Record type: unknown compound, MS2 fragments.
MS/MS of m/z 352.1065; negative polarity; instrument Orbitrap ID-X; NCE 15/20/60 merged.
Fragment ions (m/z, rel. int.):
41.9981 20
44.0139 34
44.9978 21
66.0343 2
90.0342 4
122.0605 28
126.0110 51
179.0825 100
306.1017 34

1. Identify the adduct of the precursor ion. [M+HCOO]-
2. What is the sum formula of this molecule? C15H18ClN3O2
3. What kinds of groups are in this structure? alcohol; urea; benzene ring; aryl chloride
4. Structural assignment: C(CC(O)c1cccn1C)NC(=O)Nc1ccccc1Cl
